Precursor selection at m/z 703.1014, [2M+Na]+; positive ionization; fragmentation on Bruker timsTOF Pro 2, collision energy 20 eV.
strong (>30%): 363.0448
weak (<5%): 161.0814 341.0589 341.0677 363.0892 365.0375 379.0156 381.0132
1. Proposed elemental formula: C14H16N2O4S2
2. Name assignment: N-[(furan-3-yl)methyl]-3-(pyrrolidine-1-sulfonyl)thiophene-2-carboxamide
3. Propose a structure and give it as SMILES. O=C(NCc1ccoc1)c1sccc1S(=O)(=O)N1CCCC1
